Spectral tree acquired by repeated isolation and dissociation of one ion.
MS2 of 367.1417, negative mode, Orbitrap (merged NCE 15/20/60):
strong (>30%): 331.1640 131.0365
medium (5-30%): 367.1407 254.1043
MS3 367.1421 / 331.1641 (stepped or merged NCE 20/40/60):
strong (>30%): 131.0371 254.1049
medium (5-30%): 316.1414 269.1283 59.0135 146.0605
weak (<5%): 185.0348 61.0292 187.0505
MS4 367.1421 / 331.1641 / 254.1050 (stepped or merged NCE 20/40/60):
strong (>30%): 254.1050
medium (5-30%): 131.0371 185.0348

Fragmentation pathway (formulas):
C18H24ClN2O4-, minus ClH gives C18H23N2O4-, minus C3H9O2 gives C15H14N2O2-
Adduct	[M+Cl]-
Formula	C18H24N2O4
Smiles	COc1ccc2cc(C(=O)NCC3(OCCO)CCCC3)[nH]c2c1
